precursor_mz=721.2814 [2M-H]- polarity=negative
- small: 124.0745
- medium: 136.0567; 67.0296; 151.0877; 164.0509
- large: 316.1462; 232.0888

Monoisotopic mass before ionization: 361.1438. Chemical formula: C18H20FN3O4. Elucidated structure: c1(C(=O)NC(C(=O)O)c2ccc(F)c(C)c2)ccn(C2CCOCC2)n1. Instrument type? Bruker timsTOF Pro 2. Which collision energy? 60 eV. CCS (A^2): 268.7.
